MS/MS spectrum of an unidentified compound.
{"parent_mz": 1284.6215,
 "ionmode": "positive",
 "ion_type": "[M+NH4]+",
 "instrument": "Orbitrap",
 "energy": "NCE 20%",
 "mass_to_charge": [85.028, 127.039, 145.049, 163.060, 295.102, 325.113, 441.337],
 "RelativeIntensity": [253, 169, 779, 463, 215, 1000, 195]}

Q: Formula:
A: C59H94O29
Q: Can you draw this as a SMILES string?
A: CC1(C)CCC2(C(=O)OC3OC(COC4OC(CO)C(O)C(O)C4OC4OC(CO)C(O)C(O)C4O)C(O)C(OC4OC(CO)C(O)C(O)C4O)C3O)CCC3(C)C(=CCC4C5(C)CCC(OC6OCC(O)C(O)C6O)C(C)(C(=O)O)C5CCC43C)C2C1
Q: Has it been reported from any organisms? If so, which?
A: Dianthus versicolor, Dianthus japonicus and others
